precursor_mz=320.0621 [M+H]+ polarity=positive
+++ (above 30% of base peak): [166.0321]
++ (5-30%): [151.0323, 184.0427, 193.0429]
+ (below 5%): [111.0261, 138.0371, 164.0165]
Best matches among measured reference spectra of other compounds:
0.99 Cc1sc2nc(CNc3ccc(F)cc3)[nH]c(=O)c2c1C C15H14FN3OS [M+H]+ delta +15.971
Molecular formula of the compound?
C15H14ClN3OS
Precursor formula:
C15H15ClN3OS+
Fragment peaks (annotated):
193.0429 C9H9N2OS+, 151.0323 C7H7N2S+
Q: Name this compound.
2-[(2-chloroanilino)methyl]-5,6-dimethylthieno[2,3-d]pyrimidin-4(3H)-one
Compound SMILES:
Cc1sc2nc(CNc3ccccc3Cl)[nH]c(=O)c2c1C
Which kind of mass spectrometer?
Orbitrap ID-X
Energy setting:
NCE 60
